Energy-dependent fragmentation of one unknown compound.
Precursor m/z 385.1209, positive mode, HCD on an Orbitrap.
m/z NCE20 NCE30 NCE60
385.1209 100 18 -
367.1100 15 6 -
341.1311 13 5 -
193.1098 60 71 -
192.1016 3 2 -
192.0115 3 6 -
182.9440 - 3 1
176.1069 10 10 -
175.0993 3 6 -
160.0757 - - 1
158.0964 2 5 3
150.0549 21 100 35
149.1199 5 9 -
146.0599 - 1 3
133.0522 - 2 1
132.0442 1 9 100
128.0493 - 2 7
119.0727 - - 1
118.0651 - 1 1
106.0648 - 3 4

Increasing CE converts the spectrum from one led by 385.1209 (C20H21N2O4S+) to one led by 132.0442 (C8H6NO+).
ADDUCT	[M+H]+
FRAGMENTS	367.1100 C20H19N2O3S+, 341.1311 C19H21N2O2S+, 193.1098 C11H15NO2+, 176.1069 C11H14NO+, 150.0549 C8H8NO2+, 132.0442 C8H6NO+
FORMULA	C20H20N2O4S
SMILES	c1(N(CCCC)S(=O)(=O)c2cccc3cccnc23)ccccc1C(=O)O
